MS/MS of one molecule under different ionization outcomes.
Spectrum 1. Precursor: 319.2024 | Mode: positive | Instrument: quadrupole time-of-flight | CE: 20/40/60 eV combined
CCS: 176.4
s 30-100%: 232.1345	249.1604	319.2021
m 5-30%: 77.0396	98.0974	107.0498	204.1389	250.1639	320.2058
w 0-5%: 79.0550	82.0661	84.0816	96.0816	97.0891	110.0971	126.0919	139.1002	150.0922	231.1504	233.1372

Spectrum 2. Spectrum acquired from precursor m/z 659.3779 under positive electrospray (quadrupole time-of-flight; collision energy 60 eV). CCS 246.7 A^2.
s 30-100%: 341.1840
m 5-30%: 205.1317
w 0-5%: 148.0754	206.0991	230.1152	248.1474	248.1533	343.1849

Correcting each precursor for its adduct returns 318.1951 from 319.2024 as [M+H]+; 318.1943 from 659.3779 as [2M+Na]+.
Formula	C18H26N2O3
Fragments	from the [M+H]+ precursor, 249.1604 C14H21N2O2+, 232.1345 C14H18NO2+, 204.1389 C13H18NO+, 107.0498 C7H7O+, 77.0396 C6H5+
Name	N-{[1-(2-phenoxyacetyl)piperidin-3-yl]methyl}butanamide
Smiles	c1ccccc1OCC(=O)N1CCCC(CNC(=O)CCC)C1
